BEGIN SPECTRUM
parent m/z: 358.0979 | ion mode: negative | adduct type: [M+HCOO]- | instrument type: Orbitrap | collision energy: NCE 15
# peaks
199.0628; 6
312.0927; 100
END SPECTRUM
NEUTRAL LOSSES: CH2O2 (formic acid from the adduct) to 312.0927
FORMULA: C15H15N5OS
SMILES: Cc1nc(-c2cccc(NC(=O)c3sc(C)nc3C)c2)n[nH]1
